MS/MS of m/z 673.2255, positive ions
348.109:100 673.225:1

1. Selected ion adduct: [2M+Na]+
2. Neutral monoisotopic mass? 325.1175
3. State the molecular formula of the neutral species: C16H15N5O3
4. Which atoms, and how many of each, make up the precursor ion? C32H30N10NaO6+
5. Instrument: Bruker timsTOF Pro 2
6. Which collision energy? stepped 20/40/60 eV
7. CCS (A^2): 249.3
